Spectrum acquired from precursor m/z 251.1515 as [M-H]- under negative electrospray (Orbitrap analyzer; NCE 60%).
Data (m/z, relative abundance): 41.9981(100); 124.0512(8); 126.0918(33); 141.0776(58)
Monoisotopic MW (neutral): 252.1586. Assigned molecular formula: C12H20N4O2. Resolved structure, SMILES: O=C(NCCCc1n[nH]c(=O)[nH]1)C1CCCCC1.
